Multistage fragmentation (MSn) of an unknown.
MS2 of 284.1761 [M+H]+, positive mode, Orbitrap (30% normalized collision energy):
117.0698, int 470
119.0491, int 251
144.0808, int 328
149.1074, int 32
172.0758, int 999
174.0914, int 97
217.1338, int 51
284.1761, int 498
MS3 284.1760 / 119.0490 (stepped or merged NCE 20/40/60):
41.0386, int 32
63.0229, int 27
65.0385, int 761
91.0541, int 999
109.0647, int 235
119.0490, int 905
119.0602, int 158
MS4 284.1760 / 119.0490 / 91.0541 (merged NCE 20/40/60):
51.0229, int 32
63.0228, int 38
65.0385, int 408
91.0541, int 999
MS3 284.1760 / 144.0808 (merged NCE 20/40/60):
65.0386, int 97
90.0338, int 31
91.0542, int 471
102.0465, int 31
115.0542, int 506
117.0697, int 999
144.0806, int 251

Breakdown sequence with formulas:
C17H22N3O+, minus C7H12N2O gives C10H10N+
formula	C17H21N3O
smiles	C12CNCC1CN(Cc1coc(-c3ccc(C)cc3)n1)C2
